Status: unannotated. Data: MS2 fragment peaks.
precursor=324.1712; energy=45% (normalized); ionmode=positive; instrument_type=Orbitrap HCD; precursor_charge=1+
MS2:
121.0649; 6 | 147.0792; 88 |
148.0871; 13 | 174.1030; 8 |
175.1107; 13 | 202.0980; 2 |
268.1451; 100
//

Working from [M+H]+: M = 324.1712 - 1.0073 = 323.1639 Da.
Accurate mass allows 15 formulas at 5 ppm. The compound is C19H21N3O2 (+1.7 ppm, 11 rings plus double bonds).
Which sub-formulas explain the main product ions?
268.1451 C16H18N3O+, loss of C3H4O
174.1030 C10H12N3+, loss of C9H10O2
148.0871 C8H10N3+, loss of C11H12O2
147.0792 C8H9N3+, loss of C11H13O2
121.0649 C8H9O+, loss of C11H13N3O
Pieces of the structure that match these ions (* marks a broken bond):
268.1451 *N=c1n(C)c2ccccc2n1CCOc1ccccc1
174.1030 *CCn1c(=N*)n(C)c2ccccc21
148.0871 *N=c1n(*)c2ccccc2n1C
147.0792 *N=c1n(*)c2ccccc2n1C
Compound: N-[1-methyl-3-(2-phenoxyethyl)-1,3-dihydro-2H-benzimidazol-2-ylidene]propanamide. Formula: C19H21N3O2. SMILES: CCC(=O)N=c1n(C)c2ccccc2n1CCOc1ccccc1.
Stereo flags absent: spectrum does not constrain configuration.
